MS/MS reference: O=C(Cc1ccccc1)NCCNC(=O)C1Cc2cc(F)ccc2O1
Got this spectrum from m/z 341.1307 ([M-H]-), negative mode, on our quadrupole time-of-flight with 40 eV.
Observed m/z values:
91.0558 6
135.0250 6
137.0409 100
162.0365 9
176.0529 7
205.0778 4
223.0898 48
CCS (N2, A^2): 182.8
